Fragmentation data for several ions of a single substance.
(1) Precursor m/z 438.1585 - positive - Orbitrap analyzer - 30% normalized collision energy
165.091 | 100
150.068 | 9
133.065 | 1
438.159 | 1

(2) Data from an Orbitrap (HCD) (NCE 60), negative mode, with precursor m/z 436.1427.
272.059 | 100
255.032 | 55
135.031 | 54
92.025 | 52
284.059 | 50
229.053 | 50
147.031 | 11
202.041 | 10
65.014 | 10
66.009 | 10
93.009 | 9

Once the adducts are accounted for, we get 437.1512 from 438.1585 as [M+H]+, 437.1500 from 436.1427 as [M-H]-.
Q: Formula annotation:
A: C22H20FN5O4
Q: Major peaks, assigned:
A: from the [M-H]- precursor, 284.059 C13H7FN5O2-, 272.059 C12H7FN5O2-, 255.032 C12H4FN4O2-, 229.053 C11H6FN4O-, 135.031 C5H3N4O-
Q: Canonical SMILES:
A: COc1ccc(CCNc2ncc3c(=O)n(-c4cccc(F)c4)c(=O)[nH]c3n2)cc1OC
